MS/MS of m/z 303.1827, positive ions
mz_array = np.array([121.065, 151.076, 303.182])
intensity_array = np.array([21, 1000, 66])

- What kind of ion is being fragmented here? [M+H]+
- Formulas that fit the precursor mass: C13H23FN4O3 (0.0 ppm), C14H27N2O3P (-1.7 ppm), C10H24F2N4O4 (-3.8 ppm), C16H22N4O2 (+3.8 ppm); 18 CHNOPSFCl formulas within 10 ppm
- Which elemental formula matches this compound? C16H22N4O2
- Fragment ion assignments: 151.076 C9H11O2+
- Which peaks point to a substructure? 121.065 = methoxybenzyl
- Can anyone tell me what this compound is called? [(2,4-dimethoxyphenyl)methyl]({5H,6H,7H,8H-[1,2,4]triazolo[4,3-a]pyridin-3-yl}methyl)amine
- SMILES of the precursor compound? COc1ccc(CNCc2nnc3n2CCCC3)c(OC)c1
- Which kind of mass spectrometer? Bruker timsTOF Pro 2
- CE: 20 eV
- CCS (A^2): 170.9
